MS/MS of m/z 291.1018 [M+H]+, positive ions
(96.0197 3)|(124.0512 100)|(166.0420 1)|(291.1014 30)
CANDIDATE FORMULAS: C16H15FO4 (-3.1 ppm), C14H15ClN4O (+3.7 ppm), C10H21Cl2FN2O2 (-6.5 ppm), C13H16F2O5 (-7.1 ppm); 44 CHNOPSFCl formulas within 10 ppm
FORMULA: C14H15ClN4O
SMILES: CCn1ncc(C(=O)N2c3ccc(Cl)cc3CC2C)n1
INSTRUMENT: Bruker timsTOF Pro 2
COLLISION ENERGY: 20 eV
